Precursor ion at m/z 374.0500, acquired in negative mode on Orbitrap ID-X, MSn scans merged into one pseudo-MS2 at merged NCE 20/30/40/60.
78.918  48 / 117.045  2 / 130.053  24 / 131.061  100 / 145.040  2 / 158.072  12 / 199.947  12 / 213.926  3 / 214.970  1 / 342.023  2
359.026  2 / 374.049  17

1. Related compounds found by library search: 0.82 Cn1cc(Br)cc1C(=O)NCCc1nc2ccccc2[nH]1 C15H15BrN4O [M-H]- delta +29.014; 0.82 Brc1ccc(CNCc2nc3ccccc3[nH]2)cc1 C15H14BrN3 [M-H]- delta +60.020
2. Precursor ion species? [M-H]-
3. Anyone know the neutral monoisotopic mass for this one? 375.0582
4. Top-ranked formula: C17H18BrN3O2
5. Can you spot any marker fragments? 78.918 = bromide
6. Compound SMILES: COc1cc(Br)cc(CNCc2nc3ccccc3[nH]2)c1OC
